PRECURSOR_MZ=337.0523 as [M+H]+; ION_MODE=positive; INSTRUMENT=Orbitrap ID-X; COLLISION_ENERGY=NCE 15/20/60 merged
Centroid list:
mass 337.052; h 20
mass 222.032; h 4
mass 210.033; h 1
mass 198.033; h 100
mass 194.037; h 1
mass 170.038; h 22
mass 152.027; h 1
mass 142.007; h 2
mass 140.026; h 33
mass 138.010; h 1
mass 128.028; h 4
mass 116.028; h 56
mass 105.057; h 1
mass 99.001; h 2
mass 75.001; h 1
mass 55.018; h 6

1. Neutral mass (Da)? 336.0448
2. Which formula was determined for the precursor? C14H14ClN4O2S+
3. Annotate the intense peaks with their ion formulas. 222.032 C11H9ClNO2+; 198.033 C7H8N3O2S+; 170.038 C6H8N3OS+; 140.026 C7H7ClN+; 128.028 C4H6N3S+; 116.028 C3H6N3S+; 55.018 C3H3O+
4. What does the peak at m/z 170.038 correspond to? C6H8N3OS+
5. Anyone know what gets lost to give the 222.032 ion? C3H5N3S
6. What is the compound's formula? C14H13ClN4O2S
7. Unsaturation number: 10
8. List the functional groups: amide, lactam, benzene ring, aryl chloride
9. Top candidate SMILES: Cc1nnc(NC(=O)C2CC(=O)N(c3ccc(Cl)cc3)C2)s1
